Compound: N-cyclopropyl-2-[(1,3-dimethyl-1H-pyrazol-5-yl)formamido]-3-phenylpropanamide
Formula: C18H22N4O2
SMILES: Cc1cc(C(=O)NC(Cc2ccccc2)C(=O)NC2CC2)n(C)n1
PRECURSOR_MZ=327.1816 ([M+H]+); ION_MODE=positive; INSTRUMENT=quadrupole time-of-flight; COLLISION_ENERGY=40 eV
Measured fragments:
97.0765,26
103.0547,4
118.0656,3
123.0557,100
128.0498,12
146.0609,4
214.1340,2
215.1187,3
242.1294,90
CCS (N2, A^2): 186.3
